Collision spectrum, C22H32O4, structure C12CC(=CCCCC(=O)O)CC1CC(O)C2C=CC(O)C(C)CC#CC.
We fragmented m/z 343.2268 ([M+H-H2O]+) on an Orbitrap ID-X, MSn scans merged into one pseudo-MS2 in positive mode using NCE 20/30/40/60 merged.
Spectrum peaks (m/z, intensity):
>30%: [91.054 105.070 115.054 128.062 145.101 152.062 159.117 165.070]
